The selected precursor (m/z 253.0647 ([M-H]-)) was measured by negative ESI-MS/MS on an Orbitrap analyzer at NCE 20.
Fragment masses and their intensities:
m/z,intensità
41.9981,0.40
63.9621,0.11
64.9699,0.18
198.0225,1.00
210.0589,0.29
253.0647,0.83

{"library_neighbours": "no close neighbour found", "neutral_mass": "254.0725", "formula": "C11H14N2O3S", "diagnostic_ions": "41.9981 = cyanate", "smiles": "Cc1ccc(S(=O)(=O)NC2CC2)cc1C(N)=O"}
